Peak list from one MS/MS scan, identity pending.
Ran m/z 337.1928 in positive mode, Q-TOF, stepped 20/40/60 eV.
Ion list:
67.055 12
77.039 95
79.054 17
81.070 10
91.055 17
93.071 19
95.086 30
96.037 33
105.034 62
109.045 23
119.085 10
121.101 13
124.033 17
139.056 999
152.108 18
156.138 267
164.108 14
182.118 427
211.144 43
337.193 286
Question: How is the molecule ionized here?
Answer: [M+H]+
Question: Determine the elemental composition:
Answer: C18H25FN2O3
Question: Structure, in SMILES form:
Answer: COc1ccc(CNC(=O)N2CCC(C3CCOCC3)C2)cc1F
